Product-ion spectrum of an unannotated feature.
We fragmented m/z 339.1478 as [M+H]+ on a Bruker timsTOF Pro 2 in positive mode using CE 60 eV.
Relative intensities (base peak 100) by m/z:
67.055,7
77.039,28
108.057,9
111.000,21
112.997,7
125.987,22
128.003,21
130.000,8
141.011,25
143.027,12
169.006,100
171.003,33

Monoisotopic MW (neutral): 338.1397. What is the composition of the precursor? C17H24ClN2O3+. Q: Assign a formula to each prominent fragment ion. 169.006 C8H6ClO2+, 141.011 C7H6ClO+, 125.987 C6H3ClO+, 111.000 C6H4Cl+, 77.039 C6H5+. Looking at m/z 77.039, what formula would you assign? C6H5+. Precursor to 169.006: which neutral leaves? C9H18N2O. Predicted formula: C17H23ClN2O3. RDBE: 7. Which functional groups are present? amide, alcohol, methoxy, tertiary amine, benzene ring, pyrrolidine, aryl chloride. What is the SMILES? COc1ccc(C(=O)NC2CCCC2N2CCC(O)C2)cc1Cl. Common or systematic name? 3-chloro-N-[(1R,2S)-2-(3-hydroxypyrrolidin-1-yl)cyclopentyl]-4-methoxybenzamide.
